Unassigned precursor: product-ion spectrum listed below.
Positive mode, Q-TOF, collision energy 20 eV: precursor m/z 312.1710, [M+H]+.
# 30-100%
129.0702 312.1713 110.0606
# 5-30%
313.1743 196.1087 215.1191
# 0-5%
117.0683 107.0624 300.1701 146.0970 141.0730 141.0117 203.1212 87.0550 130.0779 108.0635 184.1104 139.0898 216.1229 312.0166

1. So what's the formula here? C18H21N3O2
2. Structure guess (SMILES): Cc1noc(C)c1CN(C)C(=O)NC1C2Cc3ccccc3C21
